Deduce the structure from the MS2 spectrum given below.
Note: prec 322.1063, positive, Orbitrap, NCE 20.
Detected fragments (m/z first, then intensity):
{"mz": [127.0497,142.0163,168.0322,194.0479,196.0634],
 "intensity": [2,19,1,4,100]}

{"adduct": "[M+H]+", "neutral_mass": "321.0993", "precursor_ion": "C14H17ClN5O2+", "fragments": "196.0634 C9H11ClN3+; 194.0479 C9H9ClN3+; 142.0163 C5H5ClN3+", "formula": "C14H16ClN5O2", "rdbe": "9", "groups": "methoxy, piperidine, pyrimidine, aryl chloride", "smiles": "C1(Oc2ncc(OC)cn2)CCN(c2ncc(Cl)cn2)CC1"}
